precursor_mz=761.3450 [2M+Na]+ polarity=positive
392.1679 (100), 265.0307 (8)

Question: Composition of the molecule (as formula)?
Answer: C17H22F3N5O
Question: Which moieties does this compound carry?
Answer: urea, pyridine, trifluoromethyl
Question: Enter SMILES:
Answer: c1(C(F)(F)F)ccc2nnc(CNC(=O)NCC3(CCC)CCC3)n2c1
Question: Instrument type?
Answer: Bruker timsTOF Pro 2
Question: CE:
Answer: 60 eV
Question: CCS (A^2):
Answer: 276.1
